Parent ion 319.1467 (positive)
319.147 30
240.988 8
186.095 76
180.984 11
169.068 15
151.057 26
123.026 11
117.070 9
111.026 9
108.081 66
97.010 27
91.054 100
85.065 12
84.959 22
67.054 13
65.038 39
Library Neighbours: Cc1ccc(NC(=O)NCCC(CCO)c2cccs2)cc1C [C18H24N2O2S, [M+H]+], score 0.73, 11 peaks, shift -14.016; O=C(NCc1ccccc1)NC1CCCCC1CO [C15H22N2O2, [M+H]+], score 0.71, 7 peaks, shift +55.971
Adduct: [M+H]+
Formula: C17H22N2O2S
Fragments: 186.095 C9H16NOS+; 108.081 C7H10N+; 97.010 C5H5S+; 91.054 C7H7+; 65.038 C5H5+
Smiles: O=C(NCCC(CCO)c1cccs1)NCc1ccccc1
Name: 1-benzyl-3-(5-hydroxy-3-(thiophen-2-yl)pentyl)urea
Instrument: Orbitrap ID-X, MSn scans merged into one pseudo-MS2
Collision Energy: merged NCE 15/20/30/40/60
